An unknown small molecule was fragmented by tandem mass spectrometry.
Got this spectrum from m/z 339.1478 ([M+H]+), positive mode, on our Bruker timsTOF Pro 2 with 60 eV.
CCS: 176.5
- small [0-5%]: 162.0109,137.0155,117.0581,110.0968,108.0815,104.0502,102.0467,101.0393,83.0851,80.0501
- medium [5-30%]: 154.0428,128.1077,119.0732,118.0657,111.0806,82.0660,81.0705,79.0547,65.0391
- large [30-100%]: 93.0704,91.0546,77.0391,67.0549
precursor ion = C17H24ClN2O3+
fragments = 119.0732 C8H9N+, 118.0657 C8H8N+, 93.0704 C7H9+, 91.0546 C7H7+, 81.0705 C6H9+, 79.0547 C6H7+, 77.0391 C6H5+, 67.0549 C5H7+
diagnostic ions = 91.0546 = benzyl/tropylium, 77.0391 = phenyl
formula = C17H23ClN2O3
smiles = COC(CNC(=O)N1C2CCC1C(CO)C2)c1cccc(Cl)c1
